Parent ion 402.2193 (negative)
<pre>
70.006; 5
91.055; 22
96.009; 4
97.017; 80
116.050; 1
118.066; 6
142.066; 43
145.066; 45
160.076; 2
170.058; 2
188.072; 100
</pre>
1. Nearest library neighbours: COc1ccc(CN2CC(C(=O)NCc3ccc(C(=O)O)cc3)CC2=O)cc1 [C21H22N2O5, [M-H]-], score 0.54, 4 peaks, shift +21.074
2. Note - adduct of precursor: [M-H]-
3. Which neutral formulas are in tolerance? C25H29N3O2 (+1.5 ppm), C15H35F2N5OS2 (+3.6 ppm), C12H31F2N9O2S (-5.9 ppm), C23H28F3N3 (+7.5 ppm), C15H32F3N5O2S (+9.2 ppm); 65 CHNOPSFCl formulas within 10 ppm
4. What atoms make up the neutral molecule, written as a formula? C25H29N3O2
5. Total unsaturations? 13
6. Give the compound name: 3-(1H-indol-3-yl)-N-[1-oxo-3-phenyl-1-(pyrrolidin-1-yl)propan-2-yl]butanamide
7. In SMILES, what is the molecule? CC(CC(=O)NC(Cc1ccccc1)C(=O)N1CCCC1)c1c[nH]c2ccccc12
8. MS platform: Bruker timsTOF Pro 2
9. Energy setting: 60 eV
10. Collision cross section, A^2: 195.5
